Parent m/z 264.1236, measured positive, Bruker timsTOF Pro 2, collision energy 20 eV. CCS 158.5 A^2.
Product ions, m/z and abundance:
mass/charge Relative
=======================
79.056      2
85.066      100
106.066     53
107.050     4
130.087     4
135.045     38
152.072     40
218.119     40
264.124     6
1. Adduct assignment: [M+H]+
2. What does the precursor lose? CH2O2 (formic acid (or H2O + CO)) to 218.119
3. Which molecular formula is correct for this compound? C14H17NO4
4. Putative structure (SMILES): O1C(C)CCC1C(=O)NC(C(=O)O)c1ccccc1
5. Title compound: 2-[(5-methyloxolan-2-yl)formamido]-2-phenylacetic acid
